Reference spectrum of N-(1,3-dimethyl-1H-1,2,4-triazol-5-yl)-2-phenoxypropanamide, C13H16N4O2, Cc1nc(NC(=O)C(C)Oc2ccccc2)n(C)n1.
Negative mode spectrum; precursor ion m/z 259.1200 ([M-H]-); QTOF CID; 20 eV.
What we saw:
high: [93.0353 [C6H5O-], 165.0781 [C7H9N4O-], 187.0987 [C10H11N4-], 259.1206 [C13H15N4O2-]]
mid: [112.0516]
low: [111.0694 [C4H7N4-]]
Ion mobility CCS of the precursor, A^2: 163.5
